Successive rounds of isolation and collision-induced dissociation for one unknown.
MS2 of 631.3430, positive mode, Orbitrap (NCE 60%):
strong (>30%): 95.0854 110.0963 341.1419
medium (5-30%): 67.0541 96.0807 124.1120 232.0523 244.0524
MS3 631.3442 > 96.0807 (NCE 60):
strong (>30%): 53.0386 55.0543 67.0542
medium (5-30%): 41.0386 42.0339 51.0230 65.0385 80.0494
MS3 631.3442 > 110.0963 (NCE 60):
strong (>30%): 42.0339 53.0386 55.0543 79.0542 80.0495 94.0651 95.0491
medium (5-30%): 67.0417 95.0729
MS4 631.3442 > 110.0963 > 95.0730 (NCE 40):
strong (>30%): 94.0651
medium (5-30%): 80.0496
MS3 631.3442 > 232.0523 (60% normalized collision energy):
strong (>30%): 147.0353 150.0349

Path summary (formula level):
C32H48FN6O4S+ -(C26H38FN5O4S)-> C6H10N+
C32H48FN6O4S+ -(C25H36FN5O4S)-> C7H12N+ -(CH3)-> C6H9N+
C32H48FN6O4S+ -(C21H41N3O2S)-> C11H7FN3O2+
Adduct	[M+H]+
Formula	C32H47FN6O4S
Class	Ethers
Smiles	CC(C)N(C(=O)c1cc(F)ccc1Oc1cncnc1N1CC2(CCN(CC3CCC(NS(C)(=O)=O)CC3)CC2)C1)C(C)C
